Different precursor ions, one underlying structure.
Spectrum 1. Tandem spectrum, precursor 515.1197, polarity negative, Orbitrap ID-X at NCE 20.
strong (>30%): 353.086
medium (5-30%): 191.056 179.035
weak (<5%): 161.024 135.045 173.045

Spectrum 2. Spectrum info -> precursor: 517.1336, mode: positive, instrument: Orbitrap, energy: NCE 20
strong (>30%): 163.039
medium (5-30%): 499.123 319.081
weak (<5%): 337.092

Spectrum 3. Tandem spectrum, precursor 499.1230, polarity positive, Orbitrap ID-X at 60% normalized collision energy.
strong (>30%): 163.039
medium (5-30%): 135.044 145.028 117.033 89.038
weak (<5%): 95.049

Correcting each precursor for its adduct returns 516.1270 from 515.1197 as [M-H]-, 516.1263 from 517.1336 as [M+H]+, 516.1263 from 499.1230 as [M+H-H2O]+.
FORMULA: C25H24O12
FRAGMENTS: from the [M+H-H2O]+ precursor, 163.039 C9H7O3+; 145.028 C9H5O2+; 135.044 C8H7O2+; 117.033 C8H5O+; 89.038 C7H5+
CLASS: Alcohols and polyols
SMILES: O=C(C=Cc1ccc(O)c(O)c1)OC1CC(O)(C(=O)O)CC(OC(=O)C=Cc2ccc(O)c(O)c2)C1O
NAME: Dicaffeoylquinic acid
REPORTED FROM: Ipomoea batatas, Solidago canadensis and others
